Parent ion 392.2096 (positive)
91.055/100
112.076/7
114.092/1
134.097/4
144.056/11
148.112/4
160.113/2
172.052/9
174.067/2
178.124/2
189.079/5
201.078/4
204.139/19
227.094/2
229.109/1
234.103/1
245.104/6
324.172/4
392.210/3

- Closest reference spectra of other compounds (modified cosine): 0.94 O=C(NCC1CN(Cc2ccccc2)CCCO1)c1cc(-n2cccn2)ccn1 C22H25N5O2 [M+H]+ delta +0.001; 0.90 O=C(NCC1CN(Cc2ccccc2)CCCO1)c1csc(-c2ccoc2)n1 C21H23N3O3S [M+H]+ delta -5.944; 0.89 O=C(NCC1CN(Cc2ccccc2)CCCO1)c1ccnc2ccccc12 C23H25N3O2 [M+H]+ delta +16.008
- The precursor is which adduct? [M+H]+
- Top-ranked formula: C22H25N5O2
- Give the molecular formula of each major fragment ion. 245.104 C12H13N4O2+, 204.139 C13H18NO+, 189.079 C9H9N4O+, 172.052 C9H6N3O+, 144.056 C8H6N3+, 134.097 C9H12N+, 112.076 C6H10NO+, 91.055 C7H7+
- Rings/DBs: 13
- Best-matching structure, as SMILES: O=C(NCC1CN(Cc2ccccc2)CCCO1)c1cccc(-n2cccn2)n1
- Instrument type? Bruker timsTOF Pro 2
- CE: 40 eV
